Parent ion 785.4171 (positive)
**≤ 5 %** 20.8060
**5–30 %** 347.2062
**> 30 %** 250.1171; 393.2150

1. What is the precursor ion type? [2M+H]+
2. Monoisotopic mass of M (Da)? 392.2060
3. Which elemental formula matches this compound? C19H28N4O5
4. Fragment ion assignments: 250.1171 C12H16N3O3+
5. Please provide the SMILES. Cc1nc(N2CCOCC2)[nH]c(=O)c1CCC(=O)NC1(C(=O)O)CCCCC1
6. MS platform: Bruker timsTOF Pro 2
7. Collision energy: 40 eV
8. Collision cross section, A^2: 271.6
